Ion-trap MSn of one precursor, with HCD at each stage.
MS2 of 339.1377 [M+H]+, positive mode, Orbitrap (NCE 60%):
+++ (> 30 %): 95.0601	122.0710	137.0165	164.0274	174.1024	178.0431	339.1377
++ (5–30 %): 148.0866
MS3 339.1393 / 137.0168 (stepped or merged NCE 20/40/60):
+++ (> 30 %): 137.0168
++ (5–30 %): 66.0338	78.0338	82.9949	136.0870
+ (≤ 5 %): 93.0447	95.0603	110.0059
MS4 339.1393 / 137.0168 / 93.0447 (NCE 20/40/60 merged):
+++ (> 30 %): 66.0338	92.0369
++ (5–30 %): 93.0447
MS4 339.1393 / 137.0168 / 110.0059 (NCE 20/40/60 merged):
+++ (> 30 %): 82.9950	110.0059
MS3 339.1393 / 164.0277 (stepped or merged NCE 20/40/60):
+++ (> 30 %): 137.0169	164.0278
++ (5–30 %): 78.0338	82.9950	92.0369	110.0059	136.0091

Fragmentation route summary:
C17H19N6S+, minus C11H14N4 gives C6H5N2S+, minus CS gives C5H5N2+
C17H19N6S+, minus C11H14N4 gives C6H5N2S+, minus CHN gives C5H4NS+
C17H19N6S+, minus C10H13N3 gives C7H6N3S+
Formula: C17H18N6S
Smiles: Cc1cncnc1N1CC2CN(c3nc4cnccc4s3)CC2C1
